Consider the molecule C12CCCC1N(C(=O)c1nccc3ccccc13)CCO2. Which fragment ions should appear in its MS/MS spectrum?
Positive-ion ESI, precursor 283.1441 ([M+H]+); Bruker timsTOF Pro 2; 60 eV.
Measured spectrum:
strong (>30%): 128.050
medium (5-30%): 77.039 101.039
weak (<5%): 75.023
Ion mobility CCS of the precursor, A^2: 164.2
